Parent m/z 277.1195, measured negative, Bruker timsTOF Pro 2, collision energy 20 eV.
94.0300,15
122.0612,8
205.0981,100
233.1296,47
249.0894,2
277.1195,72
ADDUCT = [M-H]-
FORMULA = C14H18N2O4
PRECURSOR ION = C14H17N2O4-
SMILES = CCOc1ncccc1C(=O)N1CCCC(C(=O)O)C1
